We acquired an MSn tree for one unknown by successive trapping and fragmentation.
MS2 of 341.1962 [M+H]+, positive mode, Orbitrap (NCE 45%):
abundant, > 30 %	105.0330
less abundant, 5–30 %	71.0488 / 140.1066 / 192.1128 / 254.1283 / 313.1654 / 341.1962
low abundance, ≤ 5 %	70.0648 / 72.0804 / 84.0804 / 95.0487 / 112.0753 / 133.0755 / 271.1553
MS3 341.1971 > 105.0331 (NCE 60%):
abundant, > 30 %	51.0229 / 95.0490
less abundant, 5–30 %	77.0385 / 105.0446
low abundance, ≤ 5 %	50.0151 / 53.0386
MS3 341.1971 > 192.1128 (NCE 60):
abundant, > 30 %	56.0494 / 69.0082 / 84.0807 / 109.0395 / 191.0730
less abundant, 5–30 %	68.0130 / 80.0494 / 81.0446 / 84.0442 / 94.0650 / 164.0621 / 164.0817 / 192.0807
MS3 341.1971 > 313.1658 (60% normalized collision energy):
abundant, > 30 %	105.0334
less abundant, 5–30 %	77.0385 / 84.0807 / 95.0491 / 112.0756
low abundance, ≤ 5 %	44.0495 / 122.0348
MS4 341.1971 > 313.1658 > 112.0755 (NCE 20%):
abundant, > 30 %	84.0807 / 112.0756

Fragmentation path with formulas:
C19H25N4O2+ -(C12H20N4O)-> C7H5O+
C19H25N4O2+ -(C9H11NO)-> C10H14N3O+
C19H25N4O2+ -(C2H4)-> C17H21N4O2+ -(C11H11N3O)-> C6H10NO+
Q: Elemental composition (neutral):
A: C19H24N4O2
Q: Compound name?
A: N-{3-[1-(oxolan-3-yl)piperidin-3-yl]-1H-pyrazol-4-yl}benzamide
Q: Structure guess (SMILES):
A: C1(N2CCCC(c3[nH]ncc3NC(=O)c3ccccc3)C2)CCOC1
